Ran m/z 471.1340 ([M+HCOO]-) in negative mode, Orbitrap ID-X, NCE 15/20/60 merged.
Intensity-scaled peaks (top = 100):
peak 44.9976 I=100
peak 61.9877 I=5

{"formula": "C21H22N4O4S", "groups": "sulfonamide, benzene ring, imidazole", "smiles": "CC(C)c1nc2ccccc2n1C1CN(S(=O)(=O)c2ccc3oc(=O)n(C)c3c2)C1"}
